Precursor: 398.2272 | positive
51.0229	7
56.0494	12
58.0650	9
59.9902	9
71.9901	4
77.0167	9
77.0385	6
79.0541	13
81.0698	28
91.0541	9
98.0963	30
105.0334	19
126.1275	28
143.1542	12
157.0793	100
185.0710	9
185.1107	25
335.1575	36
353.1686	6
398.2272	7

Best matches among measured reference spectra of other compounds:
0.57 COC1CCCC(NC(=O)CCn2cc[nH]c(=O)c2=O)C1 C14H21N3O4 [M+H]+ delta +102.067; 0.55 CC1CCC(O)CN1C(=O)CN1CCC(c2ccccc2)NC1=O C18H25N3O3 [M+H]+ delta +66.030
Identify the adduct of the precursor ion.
[M+H]+
Which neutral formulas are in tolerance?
C20H32FN3O2S (0.0 ppm), C13H32N7O5P (-0.8 ppm), C15H33ClFN7S (+2.1 ppm), C23H31N3OS (+2.9 ppm), C21H33FNO3P (+4.3 ppm); 26 CHNOPSFCl formulas within 5 ppm
Give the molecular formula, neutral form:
C23H31N3OS
Which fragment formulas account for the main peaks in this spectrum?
335.1575 C21H23N2S+, 185.1107 C9H17N2S+, 157.0793 C7H13N2S+, 126.1275 C8H16N+, 105.0334 C7H5O+, 98.0963 C6H12N+, 81.0698 C6H9+, 79.0541 C6H7+
2D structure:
CN(C)C1CCCCC1NC(=S)NC(c1ccccc1)C(O)c1ccccc1
MS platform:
Orbitrap ID-X, MSn scans merged into one pseudo-MS2
Collision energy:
NCE 20/30/40/60 merged
